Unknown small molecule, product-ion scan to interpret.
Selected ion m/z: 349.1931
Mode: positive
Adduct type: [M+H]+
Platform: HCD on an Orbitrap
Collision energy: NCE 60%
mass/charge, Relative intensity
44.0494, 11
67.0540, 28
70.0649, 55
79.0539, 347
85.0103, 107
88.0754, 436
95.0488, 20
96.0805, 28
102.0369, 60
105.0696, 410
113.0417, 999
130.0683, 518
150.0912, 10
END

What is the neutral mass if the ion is [M+H]+? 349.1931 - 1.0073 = 348.1858 Da.
5 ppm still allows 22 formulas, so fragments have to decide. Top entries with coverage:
C12H25FN8OS +0.6 ppm, 100%
C19H28N2O2S -3.8 ppm, 100%
C15H24N8S +3.9 ppm, 85%
Result: C19H28N2O2S (-3.8 ppm, RDBE 7). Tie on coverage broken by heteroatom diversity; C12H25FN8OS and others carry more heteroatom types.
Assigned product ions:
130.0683 C6H12NS+, loss of C13H17NO2
113.0417 C6H9S+, loss of C13H20N2O2
105.0696 C8H9+, loss of C11H20N2O2S
88.0754 C4H10NO+, loss of C15H19NOS
85.0103 C4H5S+, loss of C15H24N2O2
79.0539 C6H7+, loss of C13H22N2O2S
70.0649 C4H8N+, loss of C15H21NO2S
Cleaved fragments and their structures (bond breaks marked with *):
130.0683 *NCC1(*)CCSCC1
113.0417 *CC1(*)CCSCC1
105.0696 *Cc1cccc(C)c1
88.0754 *N1CCOCC1
Structure: Cc1cccc(CC(=O)NCC2(N3CCOCC3)CCSCC2)c1 (C19H28N2O2S).
